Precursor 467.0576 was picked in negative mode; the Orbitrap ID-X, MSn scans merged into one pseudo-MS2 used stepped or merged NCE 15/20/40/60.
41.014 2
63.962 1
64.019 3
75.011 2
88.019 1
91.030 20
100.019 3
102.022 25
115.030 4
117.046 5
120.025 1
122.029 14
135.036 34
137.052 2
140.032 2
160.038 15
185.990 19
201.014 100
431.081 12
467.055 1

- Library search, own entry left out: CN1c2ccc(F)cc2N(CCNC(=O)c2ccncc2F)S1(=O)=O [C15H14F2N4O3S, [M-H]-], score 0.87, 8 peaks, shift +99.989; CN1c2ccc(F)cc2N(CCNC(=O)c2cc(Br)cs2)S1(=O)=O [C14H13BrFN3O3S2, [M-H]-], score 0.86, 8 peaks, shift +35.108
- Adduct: [M+Cl]-
- Monoisotopic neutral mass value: 432.0879
- Candidate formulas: C17H16F4N4O3S (+0.6 ppm), C13H16N6O11 (+1.1 ppm), C20H18F2N4OS2 (-1.9 ppm), C22H13F5N2O2 (-3.5 ppm), C12H25ClF3N2O5PS (+4.5 ppm); 151 CHNOPSFCl formulas within 5 ppm
- Which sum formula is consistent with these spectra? C17H16F4N4O3S
- Which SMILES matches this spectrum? CN1c2ccc(F)cc2N(CCNC(=O)Nc2ccccc2C(F)(F)F)S1(=O)=O
